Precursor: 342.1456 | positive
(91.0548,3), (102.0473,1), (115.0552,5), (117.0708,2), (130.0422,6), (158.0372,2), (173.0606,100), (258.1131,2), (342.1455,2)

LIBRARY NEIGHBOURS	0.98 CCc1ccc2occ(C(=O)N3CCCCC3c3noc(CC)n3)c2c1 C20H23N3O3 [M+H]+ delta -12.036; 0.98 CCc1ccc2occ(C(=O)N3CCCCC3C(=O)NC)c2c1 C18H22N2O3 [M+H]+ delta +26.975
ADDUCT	[M+H]+
NEUTRAL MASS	341.1376
FORMULA	C18H19N3O4
DIAGNOSTIC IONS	91.0548 = benzyl/tropylium
GROUPS	amide, benzene ring, morpholine, furan
SMILES	CCc1ccc2occ(C(=O)N3CCOCC3c3noc(C)n3)c2c1
NAME	4-(5-ethyl-1-benzofuran-3-carbonyl)-3-(5-methyl-1,2,4-oxadiazol-3-yl)morpholine
INSTRUMENT	Bruker timsTOF Pro 2
COLLISION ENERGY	20/40/60 eV combined
CCS	180.1
